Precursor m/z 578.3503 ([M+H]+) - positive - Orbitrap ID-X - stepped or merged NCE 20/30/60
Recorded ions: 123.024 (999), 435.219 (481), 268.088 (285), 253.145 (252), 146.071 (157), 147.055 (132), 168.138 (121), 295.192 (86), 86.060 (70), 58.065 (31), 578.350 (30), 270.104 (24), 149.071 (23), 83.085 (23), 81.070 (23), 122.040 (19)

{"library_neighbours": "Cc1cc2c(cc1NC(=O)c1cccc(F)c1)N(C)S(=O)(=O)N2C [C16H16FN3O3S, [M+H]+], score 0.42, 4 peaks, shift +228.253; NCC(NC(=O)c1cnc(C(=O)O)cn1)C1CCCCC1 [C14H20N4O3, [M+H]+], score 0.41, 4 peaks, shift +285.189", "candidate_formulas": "C33H44FN5O3 (+0.4 ppm), C21H48FN7O10 (-2.9 ppm), C27H55Cl2F2N3OS (+3.3 ppm), C20H51N9O6S2 (+4.6 ppm); 101 CHNOPSFCl formulas within 5 ppm", "formula": "C33H44FN5O3", "rdbe": "14", "class": "Benzene and substituted derivatives / Benzoic acids and derivatives", "smiles": "CC(C)NC(=O)C1CCC(n2c(NC(=O)c3ccc(F)cc3)nc3ccc(CN4CCC(C(C)(C)O)CC4)cc32)CC1", "name": "Belizatinib"}
